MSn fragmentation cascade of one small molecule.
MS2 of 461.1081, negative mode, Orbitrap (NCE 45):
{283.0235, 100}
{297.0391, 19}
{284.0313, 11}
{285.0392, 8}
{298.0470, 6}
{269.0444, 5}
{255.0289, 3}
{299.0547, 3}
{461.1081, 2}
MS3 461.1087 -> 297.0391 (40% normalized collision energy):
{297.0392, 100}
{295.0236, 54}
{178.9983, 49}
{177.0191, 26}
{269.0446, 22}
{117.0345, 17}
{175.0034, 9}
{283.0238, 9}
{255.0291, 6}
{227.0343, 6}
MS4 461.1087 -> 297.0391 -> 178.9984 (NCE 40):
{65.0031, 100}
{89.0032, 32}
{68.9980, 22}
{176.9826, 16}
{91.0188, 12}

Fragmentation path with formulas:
C22H21O11- -(C6H12O5)-> C16H9O6-
What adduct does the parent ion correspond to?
[M-H]-
Formula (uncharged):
C22H22O11
Compound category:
Flavonoid glycosides
NP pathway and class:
Shikimates and Phenylpropanoids; Flavonoids; Flavones
Give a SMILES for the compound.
COc1c(OC2OC(CO)C(O)C(O)C2O)cc2oc(-c3ccc(O)cc3)cc(=O)c2c1O
Library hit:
Homoplantaginin
